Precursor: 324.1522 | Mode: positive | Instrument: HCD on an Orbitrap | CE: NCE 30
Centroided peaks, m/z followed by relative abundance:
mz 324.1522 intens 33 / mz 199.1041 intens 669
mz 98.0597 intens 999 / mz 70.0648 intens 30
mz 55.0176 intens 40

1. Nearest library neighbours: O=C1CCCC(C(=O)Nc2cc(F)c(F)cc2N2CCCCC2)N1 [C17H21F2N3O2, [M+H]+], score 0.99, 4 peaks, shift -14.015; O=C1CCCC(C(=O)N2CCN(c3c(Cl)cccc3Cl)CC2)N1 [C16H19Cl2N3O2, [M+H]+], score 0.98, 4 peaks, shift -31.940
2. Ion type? [M+H]+
3. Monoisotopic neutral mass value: 323.1445
4. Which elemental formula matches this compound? C16H19F2N3O2
5. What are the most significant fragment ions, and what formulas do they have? 199.1041 C10H13F2N2+; 98.0597 C5H8NO+; 70.0648 C4H8N+; 55.0176 C3H3O+
6. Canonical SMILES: O=C1CCCC(C(=O)N2CCN(c3cccc(F)c3F)CC2)N1
